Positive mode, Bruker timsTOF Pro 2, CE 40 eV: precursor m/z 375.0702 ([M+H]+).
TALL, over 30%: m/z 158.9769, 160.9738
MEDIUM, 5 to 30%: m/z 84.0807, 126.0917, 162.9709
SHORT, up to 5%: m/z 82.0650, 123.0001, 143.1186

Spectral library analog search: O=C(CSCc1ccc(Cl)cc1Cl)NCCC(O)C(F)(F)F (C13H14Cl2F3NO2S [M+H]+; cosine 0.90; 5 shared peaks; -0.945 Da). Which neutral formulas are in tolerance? C16H20Cl2N2O2S (+1.8 ppm), C11H11F5N4O5 (-5.4 ppm), C11H17ClF6N2OS (-6.7 ppm); 178 CHNOPSFCl formulas within 10 ppm. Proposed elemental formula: C16H20Cl2N2O2S. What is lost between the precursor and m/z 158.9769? C9H16N2O2S. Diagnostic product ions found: 84.0807 = tetrahydropyridinium (piperidine type). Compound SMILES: CC(=O)N1CCC(NC(=O)CSCc2ccc(Cl)cc2Cl)CC1. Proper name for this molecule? N-(1-acetylpiperidin-4-yl)-2-{[(2,4-dichlorophenyl)methyl]sulfanyl}acetamide.
